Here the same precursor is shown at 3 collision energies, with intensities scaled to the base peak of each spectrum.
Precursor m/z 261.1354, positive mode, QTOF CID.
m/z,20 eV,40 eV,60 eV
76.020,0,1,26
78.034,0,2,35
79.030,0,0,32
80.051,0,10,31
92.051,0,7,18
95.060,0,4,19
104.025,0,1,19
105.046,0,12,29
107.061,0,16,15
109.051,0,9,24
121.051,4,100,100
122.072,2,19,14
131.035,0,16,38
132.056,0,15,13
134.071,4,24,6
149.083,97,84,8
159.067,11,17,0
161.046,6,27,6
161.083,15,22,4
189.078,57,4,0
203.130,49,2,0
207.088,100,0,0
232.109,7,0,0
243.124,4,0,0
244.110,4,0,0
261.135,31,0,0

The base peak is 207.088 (C9H11N4O2+) when the collision energy is low and 121.051 (C5H5N4+) when it is high.
{"adduct": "[M+H]+", "fragments": "207.088 C9H11N4O2+, 203.130 C11H15N4+, 189.078 C9H9N4O+, 161.083 C8H9N4+, 161.046 C7H5N4O+, 159.067 C8H7N4+, 149.083 C7H9N4+, 134.071 C7H8N3+", "formula": "C13H16N4O2", "smiles": "N#Cc1c(C2CC2)n[nH]c1NC(=O)COCC1CC1"}
